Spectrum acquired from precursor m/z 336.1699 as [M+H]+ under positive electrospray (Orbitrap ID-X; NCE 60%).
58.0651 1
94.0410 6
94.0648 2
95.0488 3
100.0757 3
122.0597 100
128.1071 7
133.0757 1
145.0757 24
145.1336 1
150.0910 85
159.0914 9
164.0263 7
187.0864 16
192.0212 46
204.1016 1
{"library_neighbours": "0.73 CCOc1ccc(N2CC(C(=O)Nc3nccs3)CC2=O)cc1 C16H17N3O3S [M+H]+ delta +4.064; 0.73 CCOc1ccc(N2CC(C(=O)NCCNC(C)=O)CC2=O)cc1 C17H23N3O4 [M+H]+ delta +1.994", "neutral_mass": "335.1634", "candidate_formulas": "C20H21N3O2 (-2.2 ppm), C12H23ClFN7O (-3.1 ppm), C13H26F4NO2P (-3.3 ppm), C14H26ClF4NO (-3.8 ppm), C13H21N9S (-4.3 ppm); 17 CHNOPSFCl formulas within 5 ppm", "formula": "C20H21N3O2", "precursor_ion": "C20H22N3O2+", "fragments": "187.0864 C11H11N2O+, 159.0914 C10H11N2+, 150.0910 C9H12NO+, 145.0757 C9H9N2+, 122.0597 C7H8NO+", "groups": "lactam, benzene ring, imidazole", "smiles": "CCOc1ccc(N2CC(c3nc4ccc(C)cc4[nH]3)CC2=O)cc1"}
